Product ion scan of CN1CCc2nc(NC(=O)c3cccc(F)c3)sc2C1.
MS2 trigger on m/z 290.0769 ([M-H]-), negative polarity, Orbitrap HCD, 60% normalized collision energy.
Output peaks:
- 50.0035: 12.6
- 126.0021: 10.5
- 150.9973: 73.0 (C6H3N2OS-)
- 162.0357: 5.1
- 163.0314: 100.0
- 204.0295: 4.7
- 213.0470: 20.8
- 247.0348: 46.4 (C12H8FN2OS-)
